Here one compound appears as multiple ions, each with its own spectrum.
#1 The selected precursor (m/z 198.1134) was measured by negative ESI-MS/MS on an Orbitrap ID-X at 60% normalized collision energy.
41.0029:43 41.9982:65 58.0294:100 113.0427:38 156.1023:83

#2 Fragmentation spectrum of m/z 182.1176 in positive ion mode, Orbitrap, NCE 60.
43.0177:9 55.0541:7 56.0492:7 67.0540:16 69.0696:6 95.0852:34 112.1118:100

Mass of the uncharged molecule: 199.1207 from 198.1134 as [M-H]-; 199.1209 from 182.1176 as [M+H-H2O]+.
Q: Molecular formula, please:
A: C10H17NO3
Q: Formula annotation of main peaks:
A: from the [M+H-H2O]+ precursor, 112.1118 C7H14N+; 95.0852 C7H11+; 67.0540 C5H7+; 56.0492 C3H6N+; 43.0177 C2H3O+
Q: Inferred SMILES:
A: CC(=O)NC1(C(=O)O)CCCCCC1
